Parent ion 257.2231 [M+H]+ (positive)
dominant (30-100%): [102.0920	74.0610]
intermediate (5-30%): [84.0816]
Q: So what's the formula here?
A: C14H28N2O2
Q: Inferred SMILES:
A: CCCCC(CCC)NC(=O)N1CCCOCC1
Q: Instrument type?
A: Bruker timsTOF Pro 2
Q: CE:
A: 40 eV
Q: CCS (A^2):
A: 165.6
